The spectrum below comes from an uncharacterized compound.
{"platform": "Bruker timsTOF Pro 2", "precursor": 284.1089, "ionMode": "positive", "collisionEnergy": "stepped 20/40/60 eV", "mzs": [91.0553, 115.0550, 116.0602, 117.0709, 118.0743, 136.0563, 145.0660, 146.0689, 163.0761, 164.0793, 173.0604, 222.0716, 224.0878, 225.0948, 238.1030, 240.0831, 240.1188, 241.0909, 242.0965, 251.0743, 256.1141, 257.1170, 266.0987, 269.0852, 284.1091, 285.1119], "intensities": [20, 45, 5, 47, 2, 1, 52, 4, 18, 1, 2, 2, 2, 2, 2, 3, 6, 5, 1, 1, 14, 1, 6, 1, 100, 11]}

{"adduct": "[M+H]+", "formula": "C17H14FNO2", "smiles": "CC1(C)C(=O)N(c2ccccc2F)C(=O)c2ccccc21"}
